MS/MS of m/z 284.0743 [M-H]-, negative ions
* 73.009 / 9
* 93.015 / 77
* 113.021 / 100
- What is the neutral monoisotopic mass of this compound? 285.0813
- Empirical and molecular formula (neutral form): C13H13F2NO4
- Proposed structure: COC1(C(=O)O)CCN(C(=O)c2cc(F)cc(F)c2)C1
- MS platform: Bruker timsTOF Pro 2
- CE: 40 eV
- Collision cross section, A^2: 163.5
